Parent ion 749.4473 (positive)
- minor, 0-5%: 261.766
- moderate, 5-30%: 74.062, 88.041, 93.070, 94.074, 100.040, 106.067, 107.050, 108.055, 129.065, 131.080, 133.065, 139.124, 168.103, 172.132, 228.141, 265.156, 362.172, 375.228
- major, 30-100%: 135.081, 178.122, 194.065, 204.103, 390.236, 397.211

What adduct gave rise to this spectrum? [2M+H]+
Formula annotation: C21H30N2O4
Connectivity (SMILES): CCOc1ccc(C2CC2NC(=O)N2CCOC3(CCOCC3)CC2)cc1
Putative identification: N-[(1R,2S)-2-(4-ethoxyphenyl)cyclopropyl]-3,7-dioxa-10-azaspiro[5.6]dodecane-10-carboxamide
Instrument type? Bruker timsTOF Pro 2
Which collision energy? 60 eV
Collision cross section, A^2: 272.6
